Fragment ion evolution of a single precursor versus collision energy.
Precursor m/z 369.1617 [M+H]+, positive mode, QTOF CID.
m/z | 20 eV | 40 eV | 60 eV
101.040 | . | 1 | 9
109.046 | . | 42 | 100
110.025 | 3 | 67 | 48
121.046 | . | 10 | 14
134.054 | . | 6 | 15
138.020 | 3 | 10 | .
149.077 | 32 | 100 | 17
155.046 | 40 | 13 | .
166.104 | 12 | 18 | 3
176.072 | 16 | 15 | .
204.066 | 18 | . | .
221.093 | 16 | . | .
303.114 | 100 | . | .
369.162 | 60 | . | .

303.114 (C16H16FN2O3+) rules the low-energy spectrum, and 109.046 (C7H6F+) rules the high-energy one.
Question: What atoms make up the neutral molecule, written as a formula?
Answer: C21H21FN2O3
Question: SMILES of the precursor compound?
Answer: O=C(CN1C(=O)C2C3C=CC(C3)C2C1=O)NCC1(c2ccccc2F)CC1
Question: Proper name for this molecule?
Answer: 2-{3,5-dioxo-4-azatricyclo[5.2.1.0,2,6]dec-8-en-4-yl}-N-{[1-(2-fluorophenyl)cyclopropyl]methyl}acetamide
